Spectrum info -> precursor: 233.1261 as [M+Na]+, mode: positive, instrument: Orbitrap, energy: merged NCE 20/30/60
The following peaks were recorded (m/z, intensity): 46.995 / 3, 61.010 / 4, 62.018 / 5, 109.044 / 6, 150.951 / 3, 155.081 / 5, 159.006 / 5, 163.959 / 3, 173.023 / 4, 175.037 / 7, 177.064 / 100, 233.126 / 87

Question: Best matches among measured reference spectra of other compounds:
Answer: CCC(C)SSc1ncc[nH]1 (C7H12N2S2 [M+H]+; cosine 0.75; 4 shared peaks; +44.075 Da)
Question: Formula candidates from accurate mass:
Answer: C11H18N2O2 (+0.2 ppm), C6H19ClN6 (+4.3 ppm)
Question: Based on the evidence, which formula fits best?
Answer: C11H18N2O2
Question: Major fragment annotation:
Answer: 177.064 C7H10N2NaO2+, 155.081 C7H11N2O2+
Question: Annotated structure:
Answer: C(C)(C)(C)n1nc(C(=O)O)cc1C(C)C
Question: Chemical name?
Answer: 1-tert-butyl-5-(propan-2-yl)-1H-pyrazole-3-carboxylic acid
